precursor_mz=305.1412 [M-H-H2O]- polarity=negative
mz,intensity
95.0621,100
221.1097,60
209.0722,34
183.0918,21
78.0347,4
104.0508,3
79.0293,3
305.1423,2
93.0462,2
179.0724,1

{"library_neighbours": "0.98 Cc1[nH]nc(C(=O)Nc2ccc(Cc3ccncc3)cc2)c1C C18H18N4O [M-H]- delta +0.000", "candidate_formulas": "C10H22ClFN8O (+0.4 ppm), C18H20N4O2 (+1.3 ppm), C12H26Cl2N6 (-1.7 ppm), C10H24N6O4S (+3.3 ppm), C13H18F2N8 (-9.9 ppm); 34 CHNOPSFCl formulas within 10 ppm", "formula": "C18H20N4O2", "precursor_ion": "C18H17N4O-", "fragments": "209.0722 C13H9N2O-, 183.0918 C12H11N2-, 104.0508 C7H6N-, 95.0621 C5H7N2-, 78.0347 C5H4N-", "smiles": "c1(OC)ccc2[nH]cc(CC(=O)N3CCCC3c3ncc[nH]3)c2c1", "instrument": "Bruker timsTOF Pro 2", "collision_energy": "40 eV", "ccs": "184.7"}
